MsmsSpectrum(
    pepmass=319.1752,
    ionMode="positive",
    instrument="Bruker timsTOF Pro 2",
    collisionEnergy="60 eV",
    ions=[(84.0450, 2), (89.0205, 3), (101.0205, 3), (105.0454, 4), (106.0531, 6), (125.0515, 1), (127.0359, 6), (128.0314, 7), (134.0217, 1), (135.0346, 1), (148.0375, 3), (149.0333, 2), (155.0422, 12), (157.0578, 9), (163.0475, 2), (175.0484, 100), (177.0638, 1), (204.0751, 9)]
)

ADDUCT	[M+H]+
FORMULA	C14H21F3N4O
GROUPS	amide, tertiary amine, pyrazole, trifluoromethyl
NAME	N-tert-butyl-3-[3-(trifluoromethyl)-1H,4H,5H,6H,7H-pyrazolo[4,3-c]pyridin-5-yl]propanamide
SMILES	CC(C)(C)NC(=O)CCN1CCc2[nH]nc(C(F)(F)F)c2C1
